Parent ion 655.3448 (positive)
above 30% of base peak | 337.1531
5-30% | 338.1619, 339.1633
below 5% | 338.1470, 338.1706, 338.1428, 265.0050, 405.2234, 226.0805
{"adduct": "[2M+Na]+", "formula": "C18H24N2O3", "rdbe": "8", "smiles": "CC(=O)N1CCCCC1C(=O)NCC1(O)Cc2ccccc2C1", "instrument": "Bruker timsTOF Pro 2", "collision_energy": "stepped 20/40/60 eV", "ccs": "239.6"}
